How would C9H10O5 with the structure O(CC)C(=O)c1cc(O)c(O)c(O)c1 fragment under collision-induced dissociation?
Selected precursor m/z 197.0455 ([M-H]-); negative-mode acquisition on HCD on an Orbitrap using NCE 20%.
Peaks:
# 质荷比 | 相对强度 | 归属
124.0163 | 6 | C6H4O3-
125.0240 | 6 | C6H5O3-
168.0060 | 6 | C7H4O5-
169.0139 | 25 | C7H5O5-
197.0448 | 100 | C9H9O5-
